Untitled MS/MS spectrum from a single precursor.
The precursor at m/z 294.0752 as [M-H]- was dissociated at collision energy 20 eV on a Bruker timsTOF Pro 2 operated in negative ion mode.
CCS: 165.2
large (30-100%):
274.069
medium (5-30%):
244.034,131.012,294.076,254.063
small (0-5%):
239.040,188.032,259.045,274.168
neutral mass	295.0820
fragments	274.069 C15H10F2NO2-; 254.063 C15H9FNO2-; 244.034 C14H6F2O2-; 239.040 C14H6FNO2-; 131.012 C6H2F3-
neutral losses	FH (hydrogen fluoride) to 274.069
formula	C15H12F3NO2
rdbe	9
smiles	C(c1cccc(O)c1)N(C)C(=O)c1ccc(F)c(F)c1F
